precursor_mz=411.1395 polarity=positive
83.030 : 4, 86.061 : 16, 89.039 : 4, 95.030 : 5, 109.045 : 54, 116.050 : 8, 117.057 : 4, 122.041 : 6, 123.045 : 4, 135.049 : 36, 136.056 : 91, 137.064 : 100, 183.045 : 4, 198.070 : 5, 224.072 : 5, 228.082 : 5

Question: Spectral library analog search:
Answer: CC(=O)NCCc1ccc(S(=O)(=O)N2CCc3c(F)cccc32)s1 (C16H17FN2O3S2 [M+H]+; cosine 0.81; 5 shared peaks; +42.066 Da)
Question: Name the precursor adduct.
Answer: [M+H]+
Question: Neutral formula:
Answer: C19H23FN2O5S
Question: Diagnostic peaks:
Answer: 109.045 = fluorobenzyl
Question: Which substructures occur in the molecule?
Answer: methoxy, aniline nitrogen, sulfonamide, benzene ring, morpholine, aryl fluoride
Question: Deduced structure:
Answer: COc1ccc(OCCNc2ccc(F)c(S(=O)(=O)N3CCOCC3)c2)cc1
Question: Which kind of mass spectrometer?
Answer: Bruker timsTOF Pro 2
Question: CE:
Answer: 60 eV
Question: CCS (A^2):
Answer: 199.5
